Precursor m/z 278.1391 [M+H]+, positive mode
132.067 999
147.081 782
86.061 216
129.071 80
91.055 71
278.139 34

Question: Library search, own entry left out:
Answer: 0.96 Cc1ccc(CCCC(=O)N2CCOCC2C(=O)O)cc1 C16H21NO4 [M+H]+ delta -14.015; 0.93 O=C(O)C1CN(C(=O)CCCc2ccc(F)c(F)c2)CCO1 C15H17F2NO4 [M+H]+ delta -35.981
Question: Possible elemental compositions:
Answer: C8H19N7O2S (-1.0 ppm), C15H19NO4 (+1.5 ppm), C10H20ClN5O2 (+4.6 ppm); 15 CHNOPSFCl formulas within 10 ppm
Question: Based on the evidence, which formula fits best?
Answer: C15H19NO4
Question: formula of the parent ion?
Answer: C15H20NO4+
Question: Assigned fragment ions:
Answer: 147.081 C10H11O+, 132.067 C5H10NO3+, 86.061 C4H8NO+
Question: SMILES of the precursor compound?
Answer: O=C(O)C1COCCN1C(=O)CCCc1ccccc1
Question: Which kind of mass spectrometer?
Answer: Bruker timsTOF Pro 2
Question: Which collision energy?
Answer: 20 eV
Question: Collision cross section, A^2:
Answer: 160.3
